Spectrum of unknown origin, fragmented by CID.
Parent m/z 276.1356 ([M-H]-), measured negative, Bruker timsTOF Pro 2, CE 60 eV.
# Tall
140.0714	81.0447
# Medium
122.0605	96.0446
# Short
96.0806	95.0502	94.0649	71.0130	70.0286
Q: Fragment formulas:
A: 140.0714 C7H10NO2-, 122.0605 C7H8NO-, 81.0447 C4H5N2-
Q: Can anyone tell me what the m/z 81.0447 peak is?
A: C4H5N2-
Q: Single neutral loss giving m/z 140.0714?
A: C7H8N2O
Q: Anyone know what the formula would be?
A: C14H19N3O3
Q: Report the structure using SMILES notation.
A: C(=O)(O)C1CC2CCC1N2C(=O)CCn1cc(C)cn1
